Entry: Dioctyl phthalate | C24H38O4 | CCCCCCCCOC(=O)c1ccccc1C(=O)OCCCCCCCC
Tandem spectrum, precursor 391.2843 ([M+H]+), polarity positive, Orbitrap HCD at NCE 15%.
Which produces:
strong (>30%): 149.023 [C8H5O3+] 167.034 [C8H7O4+]
medium (5-30%): 57.070 [C4H9+] 71.085 [C5H11+] 113.132 [C8H17+]
weak (<5%): 279.159 [C16H23O4+]
